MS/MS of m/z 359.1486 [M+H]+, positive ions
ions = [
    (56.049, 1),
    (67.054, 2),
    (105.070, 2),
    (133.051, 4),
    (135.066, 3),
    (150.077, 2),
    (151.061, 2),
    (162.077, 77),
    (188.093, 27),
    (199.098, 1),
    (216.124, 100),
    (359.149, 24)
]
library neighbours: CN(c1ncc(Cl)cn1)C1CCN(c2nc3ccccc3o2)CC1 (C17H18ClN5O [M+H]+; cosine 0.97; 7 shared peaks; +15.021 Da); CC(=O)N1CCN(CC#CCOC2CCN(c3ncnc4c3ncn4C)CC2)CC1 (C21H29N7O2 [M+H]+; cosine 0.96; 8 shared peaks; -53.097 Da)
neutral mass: 358.1421
formula: C16H19ClN8
fragments: 216.124 C11H14N5+, 188.093 C9H10N5+, 162.077 C7H8N5+, 135.066 C6H7N4+, 133.051 C6H5N4+
smiles: CN(c1ncc(Cl)cn1)C1CCN(c2ncnc3c2ncn3C)CC1
instrument: Orbitrap ID-X
collision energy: NCE 20/30/60 merged
